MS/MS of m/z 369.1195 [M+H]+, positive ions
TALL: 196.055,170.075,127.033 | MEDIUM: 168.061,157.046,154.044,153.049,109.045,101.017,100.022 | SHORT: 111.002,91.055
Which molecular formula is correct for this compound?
C16H18F2N4O2S
Structure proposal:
O=C(NCc1ccccc1OC(F)F)N1CCN(c2nccs2)CC1
Instrument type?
Bruker timsTOF Pro 2
Collision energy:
40 eV
CCS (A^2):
173.9
